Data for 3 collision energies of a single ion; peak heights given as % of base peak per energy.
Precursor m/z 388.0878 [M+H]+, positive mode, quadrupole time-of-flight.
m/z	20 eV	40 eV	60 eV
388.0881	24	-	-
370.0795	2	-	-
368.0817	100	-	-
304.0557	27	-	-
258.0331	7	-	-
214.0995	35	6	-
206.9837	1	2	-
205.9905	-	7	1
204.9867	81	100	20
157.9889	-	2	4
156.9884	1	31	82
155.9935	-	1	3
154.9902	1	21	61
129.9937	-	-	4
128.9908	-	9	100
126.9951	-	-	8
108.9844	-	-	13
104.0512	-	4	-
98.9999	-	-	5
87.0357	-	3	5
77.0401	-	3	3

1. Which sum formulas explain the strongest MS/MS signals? 368.0817 C16H16ClFN3O4+, 304.0557 C13H13ClF2NO3+, 204.9867 C8H4ClF2O2+, 108.9844 C6H2Cl+
2. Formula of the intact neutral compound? C16H16ClF2N3O4
3. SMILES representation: COC1CC(c2nc(C)no2)N(C(=O)c2cc(Cl)ccc2OC(F)F)C1
4. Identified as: 5-[(2R,4S)-1-[5-chloro-2-(difluoromethoxy)benzoyl]-4-methoxypyrrolidin-2-yl]-3-methyl-1,2,4-oxadiazole
